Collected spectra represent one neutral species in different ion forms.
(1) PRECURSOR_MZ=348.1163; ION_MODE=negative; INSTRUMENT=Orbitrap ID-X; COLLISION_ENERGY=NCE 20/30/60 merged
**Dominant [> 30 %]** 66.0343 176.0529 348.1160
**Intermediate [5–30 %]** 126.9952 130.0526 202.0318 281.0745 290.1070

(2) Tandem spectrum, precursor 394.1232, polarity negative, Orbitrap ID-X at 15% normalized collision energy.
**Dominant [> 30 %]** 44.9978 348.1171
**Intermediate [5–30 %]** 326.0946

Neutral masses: 349.1236 from 348.1163 as [M-H]-, 349.1250 from 394.1232 as [M+HCOO]-.
{"formula": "C20H19N3OS", "fragments": "from the [M+HCOO]- precursor, 348.1171 C20H18N3OS-", "name": "N-(1-methyl-1H-indol-5-yl)-3-(1H-pyrrol-1-yl)-3-(thiophen-3-yl)propanamide", "smiles": "c1cccn1C(CC(=O)Nc1ccc2c(ccn2C)c1)c1ccsc1"}
